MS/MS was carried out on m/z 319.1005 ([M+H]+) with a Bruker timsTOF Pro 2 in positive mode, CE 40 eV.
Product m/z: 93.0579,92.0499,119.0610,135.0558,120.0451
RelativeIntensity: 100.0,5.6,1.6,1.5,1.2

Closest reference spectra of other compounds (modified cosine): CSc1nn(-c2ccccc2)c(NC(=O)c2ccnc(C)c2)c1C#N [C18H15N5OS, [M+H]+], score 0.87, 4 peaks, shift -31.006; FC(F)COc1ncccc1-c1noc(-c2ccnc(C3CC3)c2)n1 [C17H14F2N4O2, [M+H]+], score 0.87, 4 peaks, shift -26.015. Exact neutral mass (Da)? 318.0928. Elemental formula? C15H12F2N4O2. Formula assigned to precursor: C15H13F2N4O2+. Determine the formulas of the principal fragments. 92.0499 C6H6N+. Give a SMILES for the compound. Cc1cc(-c2nc(-c3cccnc3OCC(F)F)no2)ccn1. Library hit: 4-{3-[2-(2,2-difluoroethoxy)pyridin-3-yl]-1,2,4-oxadiazol-5-yl}-2-methylpyridine.
